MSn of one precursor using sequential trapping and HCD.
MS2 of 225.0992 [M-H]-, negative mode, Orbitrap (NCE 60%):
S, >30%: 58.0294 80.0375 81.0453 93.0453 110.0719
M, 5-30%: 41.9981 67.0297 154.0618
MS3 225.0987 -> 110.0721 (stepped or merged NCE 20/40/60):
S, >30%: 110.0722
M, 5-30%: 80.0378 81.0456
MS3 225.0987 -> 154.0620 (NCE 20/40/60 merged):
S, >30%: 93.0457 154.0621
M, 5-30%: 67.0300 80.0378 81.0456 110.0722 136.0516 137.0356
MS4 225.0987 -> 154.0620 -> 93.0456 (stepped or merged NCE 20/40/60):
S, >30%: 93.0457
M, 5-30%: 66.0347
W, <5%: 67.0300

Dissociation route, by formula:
C9H13N4O3- -(C4H5NO3)-> C5H8N3-
C9H13N4O3- -(C3H5NO)-> C6H8N3O2- -(CH3NO2)-> C5H5N2-
formula	C9H14N4O3
class	Organic acids and derivatives > Peptidomimetics > Hybrid peptides
smiles	NCCC(=O)NC(Cc1cnc[nH]1)C(=O)O
name	L-Carnosine
reported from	Homo sapiens
